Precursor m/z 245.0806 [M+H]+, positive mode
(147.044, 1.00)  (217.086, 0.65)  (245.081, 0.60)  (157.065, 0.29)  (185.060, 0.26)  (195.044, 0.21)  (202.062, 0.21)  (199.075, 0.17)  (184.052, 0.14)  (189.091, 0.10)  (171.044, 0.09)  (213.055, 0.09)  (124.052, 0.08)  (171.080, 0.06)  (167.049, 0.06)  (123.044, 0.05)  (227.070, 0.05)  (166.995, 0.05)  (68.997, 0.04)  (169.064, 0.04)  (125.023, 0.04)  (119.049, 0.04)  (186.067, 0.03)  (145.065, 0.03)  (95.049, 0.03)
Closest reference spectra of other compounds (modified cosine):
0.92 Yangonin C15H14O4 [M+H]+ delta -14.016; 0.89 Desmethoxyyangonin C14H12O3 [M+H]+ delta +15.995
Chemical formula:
C14H12O4
Fragment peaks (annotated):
217.086 C13H13O3+, 213.055 C13H9O3+, 202.062 C12H10O3+, 199.075 C13H11O2+, 195.044 C13H7O2+, 185.060 C12H9O2+, 184.052 C12H8O2+, 124.052 C7H8O2+
Chemical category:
Phenylpropanoids and polyketides > Kavalactones
Metabolite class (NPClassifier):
Shikimates and Phenylpropanoids; Styrylpyrones; Kavalactones and derivatives
What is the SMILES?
COc1cc(C=Cc2ccc(O)cc2)oc(=O)c1
Putative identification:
6-[2-(4-Hydroxyphenyl)ethenyl]-4-methoxypyran-2-one
Which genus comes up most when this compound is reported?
Alpinia
Instrument:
Orbitrap ID-X
CE:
NCE 30%
